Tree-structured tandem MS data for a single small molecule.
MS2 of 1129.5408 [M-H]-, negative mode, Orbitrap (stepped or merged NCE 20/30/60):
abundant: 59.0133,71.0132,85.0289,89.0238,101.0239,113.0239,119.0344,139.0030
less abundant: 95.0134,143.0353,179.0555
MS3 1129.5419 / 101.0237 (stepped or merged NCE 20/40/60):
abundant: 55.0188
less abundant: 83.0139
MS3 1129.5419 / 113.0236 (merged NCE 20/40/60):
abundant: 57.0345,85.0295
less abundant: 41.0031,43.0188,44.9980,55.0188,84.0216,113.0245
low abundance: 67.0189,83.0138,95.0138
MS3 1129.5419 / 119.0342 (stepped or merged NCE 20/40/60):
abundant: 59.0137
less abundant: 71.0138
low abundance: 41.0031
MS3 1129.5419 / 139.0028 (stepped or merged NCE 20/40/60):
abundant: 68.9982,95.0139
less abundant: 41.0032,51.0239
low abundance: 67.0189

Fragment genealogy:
C55H85O24-, minus C51H80O21 gives C4H5O3-
C55H85O24-, minus C50H80O21 gives C5H5O3-
C55H85O24-, minus C51H78O20 gives C4H7O4-
Formula	C55H86O24
Class	Prenol lipids / Terpene glycosides
Smiles	CC=C(C)C(=O)OC1C(OC(C)=O)C2(CO)C(O)CC3(C)C(=CCC4C5(C)CCC(OC6OC(C(=O)O)C(OC7OC(CO)C(O)C(O)C7O)C(O)C6OC6OC(CO)C(O)C(O)C6O)C(C)(CO)C5CCC43C)C2CC1(C)C
Name	beta-Escin
